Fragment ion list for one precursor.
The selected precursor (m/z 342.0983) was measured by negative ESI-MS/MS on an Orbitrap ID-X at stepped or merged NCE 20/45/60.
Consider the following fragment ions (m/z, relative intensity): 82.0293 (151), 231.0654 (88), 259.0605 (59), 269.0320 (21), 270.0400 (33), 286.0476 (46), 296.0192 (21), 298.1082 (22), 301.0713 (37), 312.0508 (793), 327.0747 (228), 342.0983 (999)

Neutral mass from [M-H]-: 342.0983 + 1.0073 = 343.1056 Da.
Against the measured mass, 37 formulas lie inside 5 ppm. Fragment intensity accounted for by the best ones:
C18H17NO6 0.0 ppm, 99%
C16H19F2NO3S +0.6 ppm, 100%
C10H21N3O8S +1.9 ppm, 100%
C11H17N7O4S -2.0 ppm, 100%
C13H18ClN5O4 +2.5 ppm, 99%
Tie-break: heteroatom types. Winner C18H17NO6 (0.0 ppm, RDBE 11); runner-up C10H21N3O8S needs more element kinds.
Identify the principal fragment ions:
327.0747 C17H13NO6-, loss of a methyl radical (CH3)
312.0508 C16H10NO6-, loss of C2H6
286.0476 C15H10O6-, loss of C3H6N
259.0605 C14H11O5-, loss of C4H5NO
231.0654 C13H11O4-, loss of C5H5NO2
82.0293 C4H4NO-, loss of C14H12O5
Each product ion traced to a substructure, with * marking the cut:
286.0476 *C(=O)C=C1Oc2c(C(C)=O)c(O)c(C)c(O)c2C1(C)C(*)=O
231.0654 *C=C1Oc2c(C(C)=O)c(O)c(C)c(O)c2C1(*)C
Compound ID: Usenamine A; molecular formula C18H17NO6; SMILES c1(C)c(O)c(C(C)=O)c2c(c1O)C1(C)C(=O)C(=C(C)N)C(=O)C=C1O2
Biosynthetic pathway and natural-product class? Polyketides / Aromatic polyketides
Has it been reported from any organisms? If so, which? Dolichousnea longissima
